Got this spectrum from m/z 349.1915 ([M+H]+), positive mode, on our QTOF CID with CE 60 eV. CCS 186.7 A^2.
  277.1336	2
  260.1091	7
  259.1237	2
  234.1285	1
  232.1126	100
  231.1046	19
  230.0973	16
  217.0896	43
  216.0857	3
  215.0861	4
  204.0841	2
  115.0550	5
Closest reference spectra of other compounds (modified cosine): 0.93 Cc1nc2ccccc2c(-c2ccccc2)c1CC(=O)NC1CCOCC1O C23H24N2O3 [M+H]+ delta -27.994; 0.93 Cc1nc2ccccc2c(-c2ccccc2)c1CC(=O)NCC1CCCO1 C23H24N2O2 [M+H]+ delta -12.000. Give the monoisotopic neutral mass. 348.1838. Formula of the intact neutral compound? C22H24N2O2. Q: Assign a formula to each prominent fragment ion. 232.1126 C17H14N+, 231.1046 C17H13N+, 217.0896 C16H11N+. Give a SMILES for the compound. Cc1nc2ccccc2c(-c2ccccc2)c1CC(=O)NC(C)(C)CO.
